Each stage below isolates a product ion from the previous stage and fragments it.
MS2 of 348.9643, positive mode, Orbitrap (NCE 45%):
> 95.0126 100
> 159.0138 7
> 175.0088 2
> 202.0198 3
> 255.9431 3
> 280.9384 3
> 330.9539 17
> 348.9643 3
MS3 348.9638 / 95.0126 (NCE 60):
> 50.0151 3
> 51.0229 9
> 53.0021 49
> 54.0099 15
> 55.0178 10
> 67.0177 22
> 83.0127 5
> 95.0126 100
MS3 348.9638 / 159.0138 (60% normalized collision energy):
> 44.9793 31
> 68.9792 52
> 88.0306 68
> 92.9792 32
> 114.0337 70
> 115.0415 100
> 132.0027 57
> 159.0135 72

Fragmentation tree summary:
C14H10BrN2O2S+, minus C9H7BrN2S gives C5H3O2+
C14H10BrN2O2S+, minus C5H5BrNO2 gives C9H5NS+
By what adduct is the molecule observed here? [M+H]+
Which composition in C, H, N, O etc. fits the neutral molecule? C14H9BrN2O2S
Assigned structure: O=C(Nc1nc(-c2ccc(Br)cc2)cs1)c1ccco1
